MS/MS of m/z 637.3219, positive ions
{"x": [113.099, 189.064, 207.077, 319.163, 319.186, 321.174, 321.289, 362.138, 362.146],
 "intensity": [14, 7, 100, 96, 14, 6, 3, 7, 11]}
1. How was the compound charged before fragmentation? [2M+H]+
2. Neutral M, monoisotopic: 318.1580
3. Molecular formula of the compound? C17H22N2O4
4. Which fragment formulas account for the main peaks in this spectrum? 319.163 C17H23N2O4+; 207.077 C10H11N2O3+; 189.064 C10H9N2O2+
5. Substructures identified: ester; methoxy; urea; benzene ring
6. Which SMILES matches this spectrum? C1CCC(OC)C(OC(=O)c2cccc(N3CCNC3=O)c2)C1
7. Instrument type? Bruker timsTOF Pro 2
8. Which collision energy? 20 eV
9. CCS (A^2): 247.3
